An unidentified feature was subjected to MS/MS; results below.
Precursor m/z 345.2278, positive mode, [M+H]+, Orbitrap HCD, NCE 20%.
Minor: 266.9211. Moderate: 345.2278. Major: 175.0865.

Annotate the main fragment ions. 175.0865 C10H11N2O+. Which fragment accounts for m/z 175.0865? C10H11N2O+. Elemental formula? C19H28N4O2. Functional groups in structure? amide, pyridine, piperidine, pyrrolidine. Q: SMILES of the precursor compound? CC(C)C(=O)NC1CCCN(C(=O)c2cccnc2N2CCCC2)C1.
